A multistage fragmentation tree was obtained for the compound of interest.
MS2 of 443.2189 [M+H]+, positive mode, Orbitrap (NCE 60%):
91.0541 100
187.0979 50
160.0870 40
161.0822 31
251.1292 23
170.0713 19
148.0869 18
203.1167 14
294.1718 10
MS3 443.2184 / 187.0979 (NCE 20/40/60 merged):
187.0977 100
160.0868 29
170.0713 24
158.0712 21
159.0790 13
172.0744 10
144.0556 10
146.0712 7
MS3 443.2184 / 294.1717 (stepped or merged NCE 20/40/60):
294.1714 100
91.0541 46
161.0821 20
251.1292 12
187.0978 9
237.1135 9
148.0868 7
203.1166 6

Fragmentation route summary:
C25H27N6O2+, minus C15H16N2O2 gives C10H11N4+
C25H27N6O2+, minus C8H7NO2 gives C17H20N5+
- Molecular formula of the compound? C25H26N6O2
- Class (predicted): Benzene and substituted derivatives
- Write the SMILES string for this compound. c1(NC(=O)N2CCC3(C2)Nc2cccnc2N=C3NCc2ccccc2)ccc(OC)cc1
